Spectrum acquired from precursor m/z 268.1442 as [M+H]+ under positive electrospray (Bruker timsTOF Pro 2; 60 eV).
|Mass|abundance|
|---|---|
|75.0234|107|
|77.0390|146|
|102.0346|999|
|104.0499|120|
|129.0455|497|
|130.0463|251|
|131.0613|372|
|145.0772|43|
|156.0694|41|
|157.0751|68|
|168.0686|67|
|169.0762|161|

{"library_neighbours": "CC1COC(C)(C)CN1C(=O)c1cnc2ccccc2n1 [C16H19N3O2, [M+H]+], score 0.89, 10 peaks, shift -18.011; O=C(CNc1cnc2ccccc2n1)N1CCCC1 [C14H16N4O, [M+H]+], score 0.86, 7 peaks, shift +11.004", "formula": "C16H17N3O", "fragments": "131.0613 C8H7N2+, 129.0455 C8H5N2+, 77.0390 C6H5+", "name": "N-cyclopropyl-N-(cyclopropylmethyl)quinoxaline-2-carboxamide", "smiles": "O=C(c1cnc2ccccc2n1)N(CC1CC1)C1CC1"}
